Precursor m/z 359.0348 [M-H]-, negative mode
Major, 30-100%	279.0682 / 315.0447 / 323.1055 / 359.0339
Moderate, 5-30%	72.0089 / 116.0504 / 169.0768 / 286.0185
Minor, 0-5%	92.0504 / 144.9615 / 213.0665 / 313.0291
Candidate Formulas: C12H9ClN10S (0.0 ppm), C12H14ClF4N2O2P (+0.9 ppm), C10H11F3N2O9 (+1.1 ppm), C8H13F5N2O6S (+1.7 ppm), C18H14Cl2N2O2 (-3.2 ppm); 85 CHNOPSFCl formulas within 5 ppm
Formula: C18H14Cl2N2O2
Fragments: 315.0447 C17H13Cl2N2-, 286.0185 C16H10Cl2N-, 279.0682 C17H12ClN2-, 213.0665 C12H9N2O2-, 169.0768 C11H9N2-, 116.0504 C8H6N-, 72.0089 C2H2NO2-
Groups: carboxylic acid; secondary amine; benzene ring; indole; aryl chloride
Smiles: c1(C2NC(C(=O)O)Cc3c2[nH]c2ccccc32)ccc(Cl)cc1Cl
Name: GNF-Pf-4188
Instrument: Orbitrap ID-X
Collision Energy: 15% (normalized)
